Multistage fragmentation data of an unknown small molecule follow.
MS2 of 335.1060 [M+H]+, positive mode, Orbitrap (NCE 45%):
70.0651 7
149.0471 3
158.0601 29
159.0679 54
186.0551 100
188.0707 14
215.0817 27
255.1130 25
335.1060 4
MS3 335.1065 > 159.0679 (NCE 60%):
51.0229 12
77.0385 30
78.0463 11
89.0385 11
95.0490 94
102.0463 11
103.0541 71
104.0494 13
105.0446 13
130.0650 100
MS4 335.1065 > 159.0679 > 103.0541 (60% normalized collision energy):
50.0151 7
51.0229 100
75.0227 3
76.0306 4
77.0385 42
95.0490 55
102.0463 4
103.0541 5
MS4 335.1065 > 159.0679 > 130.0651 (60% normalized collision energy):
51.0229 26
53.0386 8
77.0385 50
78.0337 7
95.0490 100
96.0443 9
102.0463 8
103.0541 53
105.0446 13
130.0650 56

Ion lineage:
C16H19N2O4S+ -(C6H10NO3S)-> C10H9NO+ -(CHO)-> C9H8N+
- Which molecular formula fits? C16H18N2O4S
- Inferred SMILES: Cc1nc(-c2ccco2)ccc1C(=O)N1CCC(S(C)(=O)=O)C1
